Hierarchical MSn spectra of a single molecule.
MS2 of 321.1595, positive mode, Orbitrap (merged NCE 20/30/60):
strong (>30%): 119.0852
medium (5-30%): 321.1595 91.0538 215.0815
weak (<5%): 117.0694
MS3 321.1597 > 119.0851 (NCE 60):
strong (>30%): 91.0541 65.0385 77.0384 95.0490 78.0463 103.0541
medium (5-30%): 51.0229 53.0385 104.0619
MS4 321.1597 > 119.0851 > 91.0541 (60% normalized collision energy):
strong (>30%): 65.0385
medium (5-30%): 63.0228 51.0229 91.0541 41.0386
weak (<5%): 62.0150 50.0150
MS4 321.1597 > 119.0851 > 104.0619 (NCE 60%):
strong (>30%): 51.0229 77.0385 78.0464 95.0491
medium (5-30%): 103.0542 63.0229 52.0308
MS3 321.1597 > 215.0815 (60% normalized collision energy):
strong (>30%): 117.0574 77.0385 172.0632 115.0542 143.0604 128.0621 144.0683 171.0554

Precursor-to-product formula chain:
C20H21N2O2+ -(C11H10N2O2)-> C9H11+ -(C2H4)-> C7H7+
C20H21N2O2+ -(C11H10N2O2)-> C9H11+ -(CH3)-> C8H8+
C20H21N2O2+ -(C8H10)-> C12H11N2O2+
Question: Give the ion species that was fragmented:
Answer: [M+H]+
Question: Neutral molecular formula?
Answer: C20H20N2O2
Question: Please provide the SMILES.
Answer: COc1cccc(-c2ccc(=O)n(Cc3cc(C)ccc3C)n2)c1
